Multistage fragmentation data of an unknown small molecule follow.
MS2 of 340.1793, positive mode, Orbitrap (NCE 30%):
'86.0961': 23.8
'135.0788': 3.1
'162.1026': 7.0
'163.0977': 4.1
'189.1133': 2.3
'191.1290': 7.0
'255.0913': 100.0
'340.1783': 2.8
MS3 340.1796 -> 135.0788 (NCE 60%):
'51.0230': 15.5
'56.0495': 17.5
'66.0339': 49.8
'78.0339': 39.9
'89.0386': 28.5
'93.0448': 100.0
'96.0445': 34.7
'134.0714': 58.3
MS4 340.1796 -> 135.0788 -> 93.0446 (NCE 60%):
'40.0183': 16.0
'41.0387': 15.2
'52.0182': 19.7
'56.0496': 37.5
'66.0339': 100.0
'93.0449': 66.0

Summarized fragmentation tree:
C15H26N5O2S+ -(C8H17N2O2S)-> C7H9N3+ -(C2H4N)-> C5H5N2+
Precursor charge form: [M+H]+
Q: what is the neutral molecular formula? C15H25N5O2S
SMILES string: n1[nH]c(C)nc1C1CN(S(=O)(=O)N2CCCCC2)CC1C1CC1
